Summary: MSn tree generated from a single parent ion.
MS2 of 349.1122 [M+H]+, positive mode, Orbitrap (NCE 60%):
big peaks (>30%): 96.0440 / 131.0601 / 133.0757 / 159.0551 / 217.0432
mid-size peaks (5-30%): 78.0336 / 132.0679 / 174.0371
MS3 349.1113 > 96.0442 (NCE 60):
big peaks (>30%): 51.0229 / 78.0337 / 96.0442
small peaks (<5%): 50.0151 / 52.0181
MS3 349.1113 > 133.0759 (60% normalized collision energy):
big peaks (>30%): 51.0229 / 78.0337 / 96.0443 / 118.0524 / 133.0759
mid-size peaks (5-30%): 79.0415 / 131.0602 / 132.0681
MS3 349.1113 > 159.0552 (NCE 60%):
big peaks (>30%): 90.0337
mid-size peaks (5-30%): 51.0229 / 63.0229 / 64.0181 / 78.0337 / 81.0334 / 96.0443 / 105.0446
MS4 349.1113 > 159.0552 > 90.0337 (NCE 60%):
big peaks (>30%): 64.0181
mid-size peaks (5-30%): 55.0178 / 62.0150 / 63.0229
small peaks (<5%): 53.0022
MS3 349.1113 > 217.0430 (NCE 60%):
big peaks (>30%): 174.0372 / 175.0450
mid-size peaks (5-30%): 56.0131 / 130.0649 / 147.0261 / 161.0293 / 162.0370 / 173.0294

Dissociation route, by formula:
C19H17N4OS+ -(C11H8N2OS)-> C8H9N2+
C19H17N4OS+ -(C10H10N2S)-> C9H7N2O+ -(C3H3NO)-> C6H4N+
C19H17N4OS+ -(C8H8N2)-> C11H9N2OS+
{"formula": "C19H16N4OS", "smiles": "Cc1nc2ccccn2c1C(=O)NCc1cncc(-c2cccs2)c1"}
